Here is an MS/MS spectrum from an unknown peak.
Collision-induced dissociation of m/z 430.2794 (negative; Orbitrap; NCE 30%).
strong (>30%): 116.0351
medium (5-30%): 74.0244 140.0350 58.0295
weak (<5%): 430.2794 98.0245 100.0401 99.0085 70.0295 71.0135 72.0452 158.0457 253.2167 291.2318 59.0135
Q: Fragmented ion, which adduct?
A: [M-H]-
Q: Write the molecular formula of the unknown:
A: C22H41NO7
Q: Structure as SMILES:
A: CCCCCCC(O)CCCCCCC=CC(O)C(OC(C)=O)C(O)C(N)C(=O)O
Q: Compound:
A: Fumifungin
